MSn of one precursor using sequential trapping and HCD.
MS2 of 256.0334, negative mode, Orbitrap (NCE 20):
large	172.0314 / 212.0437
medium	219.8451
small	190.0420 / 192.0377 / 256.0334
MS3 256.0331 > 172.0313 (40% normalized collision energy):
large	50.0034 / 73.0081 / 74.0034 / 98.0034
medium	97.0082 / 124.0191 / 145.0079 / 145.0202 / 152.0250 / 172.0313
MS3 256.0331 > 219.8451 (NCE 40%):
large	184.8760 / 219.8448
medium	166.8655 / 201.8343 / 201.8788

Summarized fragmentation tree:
C10H5F3N3O2- -(CH2F2O2)-> C9H3FN3-
ADDUCT: [M-H]-
FORMULA: C10H6F3N3O2
SMILES: O=C(O)c1cnn(-c2ccccn2)c1C(F)(F)F
